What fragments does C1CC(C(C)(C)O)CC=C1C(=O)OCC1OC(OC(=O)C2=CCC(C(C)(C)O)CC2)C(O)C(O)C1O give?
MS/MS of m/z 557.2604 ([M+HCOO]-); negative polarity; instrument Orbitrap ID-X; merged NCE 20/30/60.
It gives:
{"peak_list": [[44.9978, 46, "CHO2-"], [125.0603, 7, "C7H9O2-"], [139.0756, 10, "C8H11O2-"], [167.0712, 10, "C9H11O3-"], [183.1022, 100, "C10H15O3-"], [197.1181, 7, "C11H17O3-"], [225.1125, 22, "C12H17O4-"], [285.1326, 8, "C14H21O6-"]]}
